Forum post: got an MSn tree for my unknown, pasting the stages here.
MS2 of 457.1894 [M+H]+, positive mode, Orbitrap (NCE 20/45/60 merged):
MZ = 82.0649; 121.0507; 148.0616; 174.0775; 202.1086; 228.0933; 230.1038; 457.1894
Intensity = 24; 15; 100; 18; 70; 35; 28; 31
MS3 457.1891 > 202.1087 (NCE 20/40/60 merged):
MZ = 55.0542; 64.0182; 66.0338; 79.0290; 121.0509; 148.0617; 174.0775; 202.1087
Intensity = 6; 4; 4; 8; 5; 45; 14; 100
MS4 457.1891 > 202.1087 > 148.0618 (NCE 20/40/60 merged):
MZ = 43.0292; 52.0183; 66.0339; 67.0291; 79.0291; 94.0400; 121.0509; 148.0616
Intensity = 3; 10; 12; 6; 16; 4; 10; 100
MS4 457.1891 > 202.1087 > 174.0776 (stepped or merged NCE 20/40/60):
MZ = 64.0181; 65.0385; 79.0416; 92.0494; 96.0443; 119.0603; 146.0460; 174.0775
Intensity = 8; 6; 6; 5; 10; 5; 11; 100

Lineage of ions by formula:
C24H22FN8O+ -(C14H10FN3O)-> C10H12N5+ -(C4H6)-> C6H6N5+
C24H22FN8O+ -(C14H10FN3O)-> C10H12N5+ -(C2H4)-> C8H8N5+
1. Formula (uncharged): C24H21FN8O
2. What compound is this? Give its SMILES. O=C(Nc1ccc2nc(-c3cccc(F)c3)[nH]c2c1)C1CCN(c2ccc3nncn3n2)CC1
